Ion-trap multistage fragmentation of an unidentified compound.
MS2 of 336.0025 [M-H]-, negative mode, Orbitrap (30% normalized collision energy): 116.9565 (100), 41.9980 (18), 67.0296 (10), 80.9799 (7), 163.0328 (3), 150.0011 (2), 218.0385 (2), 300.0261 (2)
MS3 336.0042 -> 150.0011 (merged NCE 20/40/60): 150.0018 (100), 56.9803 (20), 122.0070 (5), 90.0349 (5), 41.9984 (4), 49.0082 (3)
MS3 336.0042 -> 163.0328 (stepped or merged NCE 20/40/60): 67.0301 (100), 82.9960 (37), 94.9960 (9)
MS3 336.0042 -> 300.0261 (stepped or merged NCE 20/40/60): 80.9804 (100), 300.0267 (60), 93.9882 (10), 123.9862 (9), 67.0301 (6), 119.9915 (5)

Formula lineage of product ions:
C14H11ClN3OS2- -(C7H7ClN2S)-> C7H4NOS-
C14H11ClN3OS2- -(C6H4ClNOS)-> C8H7N2S-
C14H11ClN3OS2- -(ClH)-> C14H10N3OS2-
{"formula": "C14H12ClN3OS2", "smiles": "O=C(NCC(c1cccs1)n1cccn1)c1ccc(Cl)s1"}
